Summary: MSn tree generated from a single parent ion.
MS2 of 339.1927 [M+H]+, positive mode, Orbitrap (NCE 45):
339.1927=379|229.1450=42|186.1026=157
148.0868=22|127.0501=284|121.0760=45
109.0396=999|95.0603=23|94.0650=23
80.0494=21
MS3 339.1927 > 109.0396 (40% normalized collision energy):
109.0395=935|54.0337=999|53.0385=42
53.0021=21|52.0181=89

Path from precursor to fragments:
C18H23N6O+ -(C13H18N4)-> C5H5N2O+
Formula	C18H22N6O
Smiles	Cn1ccc(C(=O)N2CC3CN(c4ccc(C5CC5)nn4)CC3C2)n1
